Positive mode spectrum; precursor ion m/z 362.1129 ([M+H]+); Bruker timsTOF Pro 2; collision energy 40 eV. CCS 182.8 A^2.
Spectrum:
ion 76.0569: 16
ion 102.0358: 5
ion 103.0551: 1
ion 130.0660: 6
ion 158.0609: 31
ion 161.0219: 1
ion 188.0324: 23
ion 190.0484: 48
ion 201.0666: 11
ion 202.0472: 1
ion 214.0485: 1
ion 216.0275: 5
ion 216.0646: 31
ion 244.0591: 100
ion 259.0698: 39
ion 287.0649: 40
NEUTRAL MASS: 361.1050
PRECURSOR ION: C15H16F4N3O3+
FRAGMENTS: 287.0649 C12H10F3N2O3+; 158.0609 C7H9FNO2+; 130.0660 C6H9FNO+; 102.0358 C4H5FNO+; 76.0569 C3H7FN+
FORMULA: C15H15F4N3O3
RDBE: 8
GROUPS: lactam; urea; benzene ring; trifluoromethyl
NAME: 3-fluoro-N-{2-oxo-1-[3-(trifluoromethoxy)phenyl]pyrrolidin-3-yl}azetidine-1-carboxamide
SMILES: O=C(NC1CCN(c2cccc(OC(F)(F)F)c2)C1=O)N1CC(F)C1
